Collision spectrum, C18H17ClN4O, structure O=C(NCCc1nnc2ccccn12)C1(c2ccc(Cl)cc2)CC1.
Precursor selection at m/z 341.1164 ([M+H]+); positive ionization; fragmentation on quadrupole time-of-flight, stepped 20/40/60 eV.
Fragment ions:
93.045 (27); 115.055 (50) "C9H7+"; 116.062 (57) "C9H8+"; 146.072 (100) "C8H8N3+"; 151.032 (47) "C9H8Cl+"; 323.106 (4) "C18H16ClN4+"; 341.117 (83) "C18H18ClN4O+"
Collision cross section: 181.2
